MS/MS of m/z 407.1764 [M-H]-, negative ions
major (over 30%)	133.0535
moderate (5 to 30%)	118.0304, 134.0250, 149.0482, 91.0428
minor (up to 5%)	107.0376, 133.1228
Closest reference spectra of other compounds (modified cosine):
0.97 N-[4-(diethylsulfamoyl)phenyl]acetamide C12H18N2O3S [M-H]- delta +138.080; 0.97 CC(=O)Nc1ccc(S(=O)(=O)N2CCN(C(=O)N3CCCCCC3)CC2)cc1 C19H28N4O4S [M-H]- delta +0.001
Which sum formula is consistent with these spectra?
C19H28N4O4S
Give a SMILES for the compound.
CC(=O)Nc1ccc(S(=O)(=O)N2CCN(C(=O)N3CCC(C)CC3)CC2)cc1
Instrument:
Bruker timsTOF Pro 2
Energy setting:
60 eV
Collision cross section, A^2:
200.0
